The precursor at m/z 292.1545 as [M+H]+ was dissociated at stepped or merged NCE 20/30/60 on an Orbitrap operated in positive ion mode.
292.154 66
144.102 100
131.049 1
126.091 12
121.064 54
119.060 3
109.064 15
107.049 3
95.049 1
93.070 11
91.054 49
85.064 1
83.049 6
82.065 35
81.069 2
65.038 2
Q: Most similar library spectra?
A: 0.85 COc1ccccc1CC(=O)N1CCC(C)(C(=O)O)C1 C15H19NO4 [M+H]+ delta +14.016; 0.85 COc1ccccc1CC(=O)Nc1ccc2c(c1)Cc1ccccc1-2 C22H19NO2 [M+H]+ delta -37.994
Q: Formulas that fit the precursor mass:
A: C16H21NO4 (+0.6 ppm), C13H22FNO5 (-3.4 ppm), C9H18F5N5 (-3.5 ppm), C11H22ClN5O2 (+3.5 ppm), C10H22N5O3P (+4.1 ppm); 8 CHNOPSFCl formulas within 5 ppm
Q: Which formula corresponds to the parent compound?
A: C16H21NO4
Q: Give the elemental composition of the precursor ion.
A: C16H22NO4+
Q: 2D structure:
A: COc1ccccc1CC(=O)N1CCC(CC(=O)O)CC1
